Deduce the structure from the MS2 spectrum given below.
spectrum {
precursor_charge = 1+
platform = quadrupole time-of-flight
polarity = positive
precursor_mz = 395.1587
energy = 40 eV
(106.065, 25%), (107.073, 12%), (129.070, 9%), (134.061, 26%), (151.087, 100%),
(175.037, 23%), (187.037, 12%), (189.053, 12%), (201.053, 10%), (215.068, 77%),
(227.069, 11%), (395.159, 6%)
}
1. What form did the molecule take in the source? [M+H]+
2. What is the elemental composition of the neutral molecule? C20H21F3N2O3
3. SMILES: Cc1ccncc1CC(=O)NC1(c2cccc(OC(F)(F)F)c2)CCOCC1
